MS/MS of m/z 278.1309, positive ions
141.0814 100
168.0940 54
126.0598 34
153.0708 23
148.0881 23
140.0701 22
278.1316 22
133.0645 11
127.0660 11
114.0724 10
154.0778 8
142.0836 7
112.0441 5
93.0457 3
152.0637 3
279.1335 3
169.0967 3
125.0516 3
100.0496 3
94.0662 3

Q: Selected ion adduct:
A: [M+H]+
Q: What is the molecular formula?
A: C14H16FN3O2
Q: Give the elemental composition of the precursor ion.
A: C14H17FN3O2+
Q: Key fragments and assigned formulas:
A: 168.0940 C8H11FN3+, 140.0701 C7H10NO2+, 126.0598 C6H7FN2+
Q: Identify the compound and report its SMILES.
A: CCc1ncnc(N2CCOC(c3ccco3)C2)c1F
Q: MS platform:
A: Bruker timsTOF Pro 2
Q: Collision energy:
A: 40 eV
Q: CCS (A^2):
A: 159.6
